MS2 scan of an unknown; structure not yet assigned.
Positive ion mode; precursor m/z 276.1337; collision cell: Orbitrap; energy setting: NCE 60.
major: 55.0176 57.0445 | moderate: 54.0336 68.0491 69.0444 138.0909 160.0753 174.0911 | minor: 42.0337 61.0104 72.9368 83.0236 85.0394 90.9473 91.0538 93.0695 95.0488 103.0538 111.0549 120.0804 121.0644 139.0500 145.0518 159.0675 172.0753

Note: [M+H]+ assumed; M = 276.1337 - 1.0073 = 275.1264 Da.
A 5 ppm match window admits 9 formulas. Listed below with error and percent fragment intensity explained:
C9H18ClN7O +1.0 ppm, 92%
C12H19F2N3S -1.3 ppm, 45%
C8H18N7O2P +1.7 ppm, 98%
C14H17N3O3 -2.1 ppm, 98%
Tie-break: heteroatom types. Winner C14H17N3O3 (-2.1 ppm, RDBE 8); runner-up C8H18N7O2P needs more element kinds.
Given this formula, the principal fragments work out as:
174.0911 C11H12NO+, loss of C3H6N2O2
160.0753 C10H10NO+, loss of C4H8N2O2
138.0909 C8H12NO+, loss of C6H6N2O2
120.0804 C8H10N+, loss of C6H8N2O3
83.0236 C3H3N2O+, loss of C11H15NO2
69.0444 C3H5N2+, loss of C11H13NO3
57.0445 C2H5N2+, loss of C12H13NO3
55.0176 C3H3O+, loss of C11H15N3O2
54.0336 C3H4N+, loss of C11H14N2O3
Substructures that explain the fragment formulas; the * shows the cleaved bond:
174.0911 *CCC(=O)Nc1cc(CC)ccc1*
160.0753 *CC(=O)Nc1cc(CC)ccc1*
138.0909 *Nc1cc(CC)ccc1O
120.0804 *Nc1cc(CC)ccc1*
The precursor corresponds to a C14H17N3O3 species with structure CCc1ccc(O)c(NC(=O)CCc2nc(C)no2)c1.
